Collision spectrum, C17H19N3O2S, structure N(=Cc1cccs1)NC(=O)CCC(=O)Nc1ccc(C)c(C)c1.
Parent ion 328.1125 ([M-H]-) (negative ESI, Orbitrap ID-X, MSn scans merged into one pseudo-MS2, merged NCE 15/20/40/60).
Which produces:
strong (>30%): 120.082 [C8H10N-] 125.017 [C5H5N2S-] 174.092 [C11H12NO-] 202.087 [C12H12NO2-]
medium (5-30%): 96.004 97.012
weak (<5%): 41.003 [C2HO-] 41.998 [CNO-] 55.019 [C3H3O-] 98.025 [C4H4NO2-] 146.061 [C9H8NO-] 172.077 [C11H10NO-]
